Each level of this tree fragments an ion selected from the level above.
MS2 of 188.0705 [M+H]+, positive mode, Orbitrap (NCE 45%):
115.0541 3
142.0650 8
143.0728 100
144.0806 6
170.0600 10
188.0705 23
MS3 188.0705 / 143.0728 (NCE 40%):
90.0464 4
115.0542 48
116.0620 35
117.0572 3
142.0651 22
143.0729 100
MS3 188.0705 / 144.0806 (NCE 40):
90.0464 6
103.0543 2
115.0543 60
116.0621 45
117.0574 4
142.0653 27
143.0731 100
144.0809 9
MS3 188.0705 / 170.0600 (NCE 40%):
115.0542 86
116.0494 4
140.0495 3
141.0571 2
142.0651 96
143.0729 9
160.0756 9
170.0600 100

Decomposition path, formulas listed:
C11H10NO2+, minus CHO2 gives C10H9N+
C11H10NO2+, minus CO2 gives C10H10N+
C11H10NO2+, minus H2O gives C11H8NO+
{"formula": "C11H9NO2", "name": "2-(isoquinolin-4-yl)acetic acid", "smiles": "O=C(O)Cc1cncc2ccccc12"}
